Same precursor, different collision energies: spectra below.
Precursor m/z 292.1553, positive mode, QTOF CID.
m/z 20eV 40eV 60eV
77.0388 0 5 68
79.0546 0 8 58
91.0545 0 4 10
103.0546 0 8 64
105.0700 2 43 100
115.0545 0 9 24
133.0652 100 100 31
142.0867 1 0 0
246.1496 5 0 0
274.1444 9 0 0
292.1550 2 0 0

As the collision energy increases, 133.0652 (C9H9O+) gives way to 105.0700 (C8H9+) as the dominant ion.
- State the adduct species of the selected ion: [M+H]+
- Major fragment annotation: 133.0652 C9H9O+, 115.0545 C9H7+, 105.0700 C8H9+, 103.0546 C8H7+, 91.0545 C7H7+, 79.0546 C6H7+, 77.0388 C6H5+
- From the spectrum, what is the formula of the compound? C16H21NO4
- Deduced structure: CCc1ccccc1C(=O)NCC1(C(=O)O)CCOCC1
